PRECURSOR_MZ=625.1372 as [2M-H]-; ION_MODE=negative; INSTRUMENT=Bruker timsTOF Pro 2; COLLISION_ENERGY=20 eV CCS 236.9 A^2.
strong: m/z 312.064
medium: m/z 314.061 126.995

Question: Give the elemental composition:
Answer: C14H16ClNO5
Question: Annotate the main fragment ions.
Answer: 312.064 C14H15ClNO5-; 126.995 C6H4ClO-
Question: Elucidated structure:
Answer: CC(Oc1ccccc1Cl)C(=O)N1CCOCC1C(=O)O
